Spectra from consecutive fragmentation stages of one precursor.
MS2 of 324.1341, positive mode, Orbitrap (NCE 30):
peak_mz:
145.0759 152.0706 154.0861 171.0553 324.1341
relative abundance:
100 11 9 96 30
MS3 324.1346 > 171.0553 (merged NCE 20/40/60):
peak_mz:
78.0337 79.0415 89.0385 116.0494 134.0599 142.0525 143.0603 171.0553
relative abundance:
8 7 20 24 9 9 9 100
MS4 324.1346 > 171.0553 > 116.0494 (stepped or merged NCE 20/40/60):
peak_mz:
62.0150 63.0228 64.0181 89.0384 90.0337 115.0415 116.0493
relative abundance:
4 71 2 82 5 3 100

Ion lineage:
C18H18N3O3+ -(C8H11NO2)-> C10H7N2O+ -(C2HNO)-> C8H6N+
Adduct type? [M+H]+
Give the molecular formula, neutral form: C18H17N3O3
Q: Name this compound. N-(3,4-DIMETHOXYPHENYL)-1-(PYRIDIN-3-YL)-1H-PYRROLE-2-CARBOXAMIDE
Enter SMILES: COc1ccc(NC(=O)c2cccn2-c2cccnc2)cc1OC
